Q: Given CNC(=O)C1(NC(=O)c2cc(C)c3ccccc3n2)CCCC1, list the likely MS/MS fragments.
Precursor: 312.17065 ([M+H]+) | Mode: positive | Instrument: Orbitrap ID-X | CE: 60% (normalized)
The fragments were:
115.05402; 6 / 142.06516; 25 C10H8N+ / 160.07570; 100 / 225.13959; 2 C15H17N2+ / 235.12352; 4 C16H15N2+
